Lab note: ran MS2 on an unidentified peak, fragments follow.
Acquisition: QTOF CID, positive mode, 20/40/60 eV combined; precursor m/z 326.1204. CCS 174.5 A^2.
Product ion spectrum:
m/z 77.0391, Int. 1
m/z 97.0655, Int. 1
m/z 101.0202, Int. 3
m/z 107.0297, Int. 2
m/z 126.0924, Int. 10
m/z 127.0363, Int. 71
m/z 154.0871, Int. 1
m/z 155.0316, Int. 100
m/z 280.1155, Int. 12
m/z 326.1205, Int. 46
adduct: [M+H]+
formula: C16H17F2NO4
smiles: O=C(c1ccc(C(F)F)cc1)N1CC2COCCC2(C(=O)O)C1
